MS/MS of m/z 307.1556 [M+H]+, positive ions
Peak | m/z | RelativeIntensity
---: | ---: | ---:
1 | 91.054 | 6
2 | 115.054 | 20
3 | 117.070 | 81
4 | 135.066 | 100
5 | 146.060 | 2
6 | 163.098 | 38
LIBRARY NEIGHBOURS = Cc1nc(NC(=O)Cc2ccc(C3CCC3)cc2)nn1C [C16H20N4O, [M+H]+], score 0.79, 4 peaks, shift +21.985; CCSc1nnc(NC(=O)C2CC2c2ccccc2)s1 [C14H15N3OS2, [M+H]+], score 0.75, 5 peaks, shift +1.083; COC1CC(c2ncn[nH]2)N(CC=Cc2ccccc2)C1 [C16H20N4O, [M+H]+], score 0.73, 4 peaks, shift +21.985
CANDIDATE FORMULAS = C10H20ClFN8 (-0.1 ppm), C18H18N4O (+0.9 ppm), C15H19FN4O2 (-2.9 ppm); 12 CHNOPSFCl formulas within 5 ppm
FORMULA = C18H18N4O
FRAGMENTS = 163.098 C8H11N4+, 135.066 C6H7N4+, 117.070 C9H9+, 115.054 C9H7+, 91.054 C7H7+
SMILES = CCn1c(NC(=O)C2Cc3ccccc3C2)nc2cccnc21
INSTRUMENT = Orbitrap ID-X
COLLISION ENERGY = 60% (normalized)
